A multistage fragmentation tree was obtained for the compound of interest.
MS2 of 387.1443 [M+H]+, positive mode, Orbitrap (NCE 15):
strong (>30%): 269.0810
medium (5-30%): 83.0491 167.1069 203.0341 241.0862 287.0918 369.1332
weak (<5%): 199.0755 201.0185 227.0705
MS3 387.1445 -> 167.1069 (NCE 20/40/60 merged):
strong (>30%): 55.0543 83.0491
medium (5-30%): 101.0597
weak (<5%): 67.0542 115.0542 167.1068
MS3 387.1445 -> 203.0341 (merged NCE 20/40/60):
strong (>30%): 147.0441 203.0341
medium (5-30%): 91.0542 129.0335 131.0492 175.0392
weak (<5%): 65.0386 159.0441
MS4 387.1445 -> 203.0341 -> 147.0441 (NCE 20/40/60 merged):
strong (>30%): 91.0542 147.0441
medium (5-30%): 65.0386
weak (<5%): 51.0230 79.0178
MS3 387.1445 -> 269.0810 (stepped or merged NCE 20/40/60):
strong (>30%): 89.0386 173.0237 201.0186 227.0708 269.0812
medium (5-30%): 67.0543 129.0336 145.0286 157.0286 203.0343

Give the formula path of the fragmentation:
C21H23O7+ -(C11H8O5)-> C10H15O2+
C21H23O7+ -(C10H16O3)-> C11H7O4+ -(C2O2)-> C9H7O2+
C21H23O7+ -(C5H10O3)-> C16H13O4+
formula	C21H22O7
smiles	CC=C(C)C(=O)OC(COc1c2occc2cc2ccc(=O)oc12)C(C)(C)O
name	Tomasin
